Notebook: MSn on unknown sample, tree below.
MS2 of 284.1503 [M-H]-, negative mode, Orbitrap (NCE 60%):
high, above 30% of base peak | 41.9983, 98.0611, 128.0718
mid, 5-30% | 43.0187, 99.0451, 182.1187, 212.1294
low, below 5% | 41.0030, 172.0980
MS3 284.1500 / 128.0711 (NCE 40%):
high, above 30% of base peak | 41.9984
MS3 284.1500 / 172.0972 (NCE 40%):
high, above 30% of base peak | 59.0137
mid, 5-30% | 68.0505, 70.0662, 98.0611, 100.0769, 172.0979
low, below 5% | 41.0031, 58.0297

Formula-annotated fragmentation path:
C14H22NO5-, minus C8H12O3 gives C6H10NO2-
C14H22NO5-, minus C6H8O2 gives C8H14NO3-
formula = C14H23NO5
smiles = O=C(O)CCN(CC1CCCO1)C(=O)C1CCCOC1
